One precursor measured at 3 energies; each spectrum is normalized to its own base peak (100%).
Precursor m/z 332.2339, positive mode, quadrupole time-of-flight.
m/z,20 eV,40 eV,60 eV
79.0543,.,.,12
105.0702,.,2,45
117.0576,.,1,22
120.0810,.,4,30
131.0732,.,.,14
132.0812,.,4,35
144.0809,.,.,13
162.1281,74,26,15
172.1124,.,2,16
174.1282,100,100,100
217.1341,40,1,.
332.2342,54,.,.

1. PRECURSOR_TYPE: [M+H]+
2. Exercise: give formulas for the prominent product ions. 217.1341 C13H17N2O+, 174.1282 C12H16N+, 172.1124 C12H14N+, 162.1281 C11H16N+, 144.0809 C10H10N+, 132.0812 C9H10N+, 131.0732 C9H9N+, 120.0810 C8H10N+
3. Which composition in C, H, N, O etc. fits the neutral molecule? C19H29N3O2
4. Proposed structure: C1CC(O)CCC1NC(=O)NCc1ccc(C)cc1N1CCCC1
5. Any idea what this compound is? 1-(4-hydroxycyclohexyl)-3-{[4-methyl-2-(pyrrolidin-1-yl)phenyl]methyl}urea
